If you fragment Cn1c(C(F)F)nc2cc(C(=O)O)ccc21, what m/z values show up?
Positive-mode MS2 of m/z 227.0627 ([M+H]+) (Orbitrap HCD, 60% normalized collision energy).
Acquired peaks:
++ 5–30 %: 131.0603 [C8H7N2+]	65.0384	159.0552 [C9H7N2O+]	116.0495 [C8H6N+]	181.0573 [C9H7F2N2+]	161.0510 [C9H6FN2+]	173.0347 [C9H5N2O2+]	130.0400	141.0448 [C9H5N2+]	132.0682 [C8H8N2+]	175.0303 [C9H4FN2O+]	130.0526 [C8H6N2+]
+++ > 30 %: 92.0494	187.0503 [C10H7N2O2+]	207.0565 [C10H8FN2O2+]	133.0760 [C8H9N2+]	177.0660 [C9H9N2O2+]	143.0604 [C9H7N2+]	163.0667 [C9H8FN2+]	90.0337
